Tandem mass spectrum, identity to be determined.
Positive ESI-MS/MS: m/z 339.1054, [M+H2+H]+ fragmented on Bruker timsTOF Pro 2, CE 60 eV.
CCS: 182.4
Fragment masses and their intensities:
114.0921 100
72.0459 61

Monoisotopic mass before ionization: 336.0837. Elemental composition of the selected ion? C16H24BrN2O+. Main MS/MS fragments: 114.0921 C6H12NO+; 72.0459 C3H6NO+. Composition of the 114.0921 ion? C6H12NO+. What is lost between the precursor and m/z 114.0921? C10H12BrN. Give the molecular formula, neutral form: C16H21BrN2O. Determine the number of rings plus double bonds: 7. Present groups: amide; secondary amine; benzene ring; pyrrolidine; aryl bromide. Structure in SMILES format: CNCC1CCN(C(=O)C2CC2c2ccc(Br)cc2)C1.
